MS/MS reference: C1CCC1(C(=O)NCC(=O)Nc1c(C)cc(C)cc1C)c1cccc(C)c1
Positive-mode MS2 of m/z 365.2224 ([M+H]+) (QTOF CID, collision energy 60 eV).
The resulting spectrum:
30-100%: m/z 105.0702	115.0545	117.0703	130.0781	145.1017
5-30%: m/z 91.0546	129.0702	143.0861
